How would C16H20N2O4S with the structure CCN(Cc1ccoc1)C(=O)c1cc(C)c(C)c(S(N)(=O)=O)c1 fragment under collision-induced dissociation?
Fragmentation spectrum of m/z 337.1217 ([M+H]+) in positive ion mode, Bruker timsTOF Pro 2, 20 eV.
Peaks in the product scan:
81.0337 44 C5H5O+
108.0814 17 C7H10N+
185.0969 4
199.0765 4
212.0383 100 C9H10NO3S+
213.0912 6 C14H13O2+
214.0341 6
239.0860 4 C11H15N2O2S+
256.1337 3 C16H18NO2+
269.0948 4 C12H17N2O3S+
337.1220 98 C16H21N2O4S+
